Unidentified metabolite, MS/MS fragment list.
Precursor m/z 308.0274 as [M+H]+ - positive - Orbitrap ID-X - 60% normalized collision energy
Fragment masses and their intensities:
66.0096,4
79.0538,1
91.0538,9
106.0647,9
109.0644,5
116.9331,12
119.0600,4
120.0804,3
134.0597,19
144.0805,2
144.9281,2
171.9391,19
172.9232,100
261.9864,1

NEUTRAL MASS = 307.0208
PRECURSOR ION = C14H15BrNO2+
FRAGMENTS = 172.9232 C5H2BrO2+, 171.9391 C5H3BrNO+, 134.0597 C8H8NO+, 116.9331 C3H2Br+, 91.0538 C7H7+
FORMULA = C14H14BrNO2
RDBE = 8
GROUPS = amide, benzene ring, furan, aryl bromide
SMILES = CCN(C(=O)c1ccc(Br)o1)c1cccc(C)c1
